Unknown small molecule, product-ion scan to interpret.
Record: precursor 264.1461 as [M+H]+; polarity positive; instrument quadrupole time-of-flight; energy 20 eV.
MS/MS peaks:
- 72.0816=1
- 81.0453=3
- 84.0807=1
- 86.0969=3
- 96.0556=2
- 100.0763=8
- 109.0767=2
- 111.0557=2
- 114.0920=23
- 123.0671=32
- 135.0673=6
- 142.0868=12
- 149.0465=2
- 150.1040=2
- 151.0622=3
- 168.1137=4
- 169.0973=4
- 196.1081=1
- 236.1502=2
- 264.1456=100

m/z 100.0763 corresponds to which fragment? C5H10NO+. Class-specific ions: 100.0763 = methylene-morpholinium. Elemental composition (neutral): C12H17N5O2. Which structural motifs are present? tertiary amine, morpholine, pyrazole. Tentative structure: CC1CN(C)CC(c2nc(Cn3cccn3)no2)O1. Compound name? (2R,6R)-2,4-dimethyl-6-{3-[(1H-pyrazol-1-yl)methyl]-1,2,4-oxadiazol-5-yl}morpholine.
